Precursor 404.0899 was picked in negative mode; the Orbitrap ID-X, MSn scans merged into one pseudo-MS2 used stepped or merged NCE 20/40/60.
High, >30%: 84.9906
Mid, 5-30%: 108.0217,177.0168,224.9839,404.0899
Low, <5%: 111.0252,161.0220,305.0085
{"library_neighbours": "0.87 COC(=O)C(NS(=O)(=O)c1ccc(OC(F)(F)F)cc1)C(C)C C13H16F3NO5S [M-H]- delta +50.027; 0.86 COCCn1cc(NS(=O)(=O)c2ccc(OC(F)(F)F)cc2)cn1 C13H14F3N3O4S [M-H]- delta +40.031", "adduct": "[M-H]-", "candidate_formulas": "C16H18F3N3O4S (+0.4 ppm), C12H17F2N9OS2 (+1.5 ppm), C14H29ClNO4PS2 (+1.9 ppm); 96 CHNOPSFCl formulas within 5 ppm", "formula": "C16H18F3N3O4S", "groups": "sulfonamide; benzene ring; pyrazole; trifluoromethyl", "smiles": "c1cc(S(=O)(=O)Nc2cnn(CC3CCCCO3)c2)ccc1OC(F)(F)F"}
